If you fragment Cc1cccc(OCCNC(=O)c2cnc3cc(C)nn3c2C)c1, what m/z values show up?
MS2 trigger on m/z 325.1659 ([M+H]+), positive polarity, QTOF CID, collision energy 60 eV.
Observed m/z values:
m/z 146.072 / 100 = C8H8N3+, 119.061 / 99, 174.067 / 97 = C9H8N3O+, 105.045 / 47, 108.056 / 40, 78.034 / 29, 92.050 / 13, 160.087 / 11, 131.049 / 10 = C9H7O+, 147.056 / 9, 161.095 / 9, 91.055 / 8 = C7H7+.
